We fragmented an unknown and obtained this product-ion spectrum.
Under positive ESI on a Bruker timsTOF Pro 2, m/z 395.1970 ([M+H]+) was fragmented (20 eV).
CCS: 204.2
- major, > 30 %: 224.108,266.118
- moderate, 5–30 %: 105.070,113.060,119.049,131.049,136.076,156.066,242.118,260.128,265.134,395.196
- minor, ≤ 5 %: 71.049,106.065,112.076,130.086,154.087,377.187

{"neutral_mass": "394.1893", "precursor_ion": "C23H27N2O4+", "fragments": "266.118 C17H16NO2+; 265.134 C17H17N2O+; 242.118 C15H16NO2+; 224.108 C15H14NO+; 156.066 C7H10NO3+; 131.049 C9H7O+; 119.049 C8H7O+; 113.060 C6H9O2+", "formula": "C23H26N2O4", "rdbe": "12", "groups": "carboxylic acid; amide; benzene ring", "smiles": "Cc1ccc(C(=O)NC(CC(=O)NC2(CC(=O)O)CCC2)c2ccccc2)cc1"}
